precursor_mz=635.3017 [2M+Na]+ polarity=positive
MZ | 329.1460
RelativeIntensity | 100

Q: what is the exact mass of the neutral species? 306.1555. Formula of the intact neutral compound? C14H21F3N2O2. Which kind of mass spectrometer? Bruker timsTOF Pro 2. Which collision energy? 20 eV. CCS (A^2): 237.1.
